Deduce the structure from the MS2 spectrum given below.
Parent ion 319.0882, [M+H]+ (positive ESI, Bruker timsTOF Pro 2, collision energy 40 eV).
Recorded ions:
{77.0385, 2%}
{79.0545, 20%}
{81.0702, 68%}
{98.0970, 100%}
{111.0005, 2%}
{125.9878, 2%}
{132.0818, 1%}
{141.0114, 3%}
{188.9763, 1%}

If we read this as [M+H]+, the neutral should be 319.0882 - 1.0073 = 318.0809 Da.
formula_candidates=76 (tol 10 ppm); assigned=C13H19ClN2O3S; error=+1.4 ppm; rdbe=5
Fragment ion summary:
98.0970 C6H12N+, loss of C7H8ClNO3S
81.0702 C6H9+, loss of C7H11ClN2O3S
79.0545 C6H7+, loss of C7H13ClN2O3S
The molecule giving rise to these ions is COc1ccc(Cl)c(S(=O)(=O)NC2(CN)CCCC2)c1 (C13H19ClN2O3S).
